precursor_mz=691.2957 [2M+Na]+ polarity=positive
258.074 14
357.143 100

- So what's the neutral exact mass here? 334.1529
- Formula: C17H22N2O5
- Enter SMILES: CC1Oc2ccccc2N(CCC(=O)NC(C(=O)O)C(C)C)C1=O
- Any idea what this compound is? 3-methyl-2-[3-(2-methyl-3-oxo-3,4-dihydro-2H-1,4-benzoxazin-4-yl)propanamido]butanoic acid
- Instrument: Bruker timsTOF Pro 2
- CE: stepped 20/40/60 eV
- CCS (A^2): 252.1
